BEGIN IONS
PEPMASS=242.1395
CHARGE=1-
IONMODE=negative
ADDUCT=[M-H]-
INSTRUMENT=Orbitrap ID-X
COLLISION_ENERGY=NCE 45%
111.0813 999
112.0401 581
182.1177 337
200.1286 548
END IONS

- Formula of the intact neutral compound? C12H21NO4
- Fragment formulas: 200.1286 C10H18NO3-, 182.1177 C10H16NO2-, 112.0401 C5H6NO2-, 111.0813 C7H11O-
- Molecule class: Fatty Acyls / Fatty acids and conjugates
- Candidate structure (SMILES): CC(=O)NC(C)C(=O)CCCCC(C)C(=O)O
